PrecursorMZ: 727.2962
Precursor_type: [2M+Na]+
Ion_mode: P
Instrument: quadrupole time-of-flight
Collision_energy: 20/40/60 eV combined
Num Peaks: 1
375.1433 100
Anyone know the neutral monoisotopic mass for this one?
352.1535
Top-ranked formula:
C19H20N4O3
Precursor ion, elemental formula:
C38H40N8NaO6+
Q: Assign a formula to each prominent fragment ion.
375.1433 C19H20N4NaO3+
